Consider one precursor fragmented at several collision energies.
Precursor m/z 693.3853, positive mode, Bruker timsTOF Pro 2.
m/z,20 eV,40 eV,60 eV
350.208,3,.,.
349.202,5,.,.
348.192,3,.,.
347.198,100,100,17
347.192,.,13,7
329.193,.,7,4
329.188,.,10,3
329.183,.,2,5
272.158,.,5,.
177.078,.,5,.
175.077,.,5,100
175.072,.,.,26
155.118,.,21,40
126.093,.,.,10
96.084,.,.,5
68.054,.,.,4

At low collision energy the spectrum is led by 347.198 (C19H27N2O4+); at high energy, 175.077 (C11H11O2+) takes over.
1. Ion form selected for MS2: [2M+H]+
2. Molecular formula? C19H26N2O4
3. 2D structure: O=C(c1cccc2c1OCC2(C)C)N1CCCC(O)(CC(=O)NC)C1
